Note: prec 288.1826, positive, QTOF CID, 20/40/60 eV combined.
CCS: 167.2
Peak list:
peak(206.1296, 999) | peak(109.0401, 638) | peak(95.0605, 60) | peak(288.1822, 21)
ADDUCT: [M+H]+
FORMULA: C15H21N5O
SMILES: Cc1cnn(CC2CCCCN2C(=O)c2ccnn2C)c1
NAME: 2-[(4-methyl-1H-pyrazol-1-yl)methyl]-1-(1-methyl-1H-pyrazole-5-carbonyl)piperidine
